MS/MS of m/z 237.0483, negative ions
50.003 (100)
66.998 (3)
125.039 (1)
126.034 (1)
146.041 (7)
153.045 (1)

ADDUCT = [M-H]-
FORMULA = C11H8F2N2O2
SMILES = C(=O)(O)c1cnn(-c2ccccc2)c1C(F)F
NAME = 5-(difluoromethyl)-1-phenyl-1H-pyrazole-4-carboxylic acid
INSTRUMENT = Orbitrap ID-X
COLLISION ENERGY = NCE 60
